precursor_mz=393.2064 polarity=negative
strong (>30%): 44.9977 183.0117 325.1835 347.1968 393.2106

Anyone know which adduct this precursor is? [M+Cl]-
What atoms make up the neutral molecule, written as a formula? C20H30N4O2
Precursor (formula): C20H30ClN4O2-
Total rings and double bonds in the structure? 8
Write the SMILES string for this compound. CN(C(=O)C1CC2(CCC2)C1)C1CCCN(C(=O)Cc2ccn[nH]2)CC1
MS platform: Orbitrap ID-X, MSn scans merged into one pseudo-MS2
Which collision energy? NCE 15/20/40/60 merged
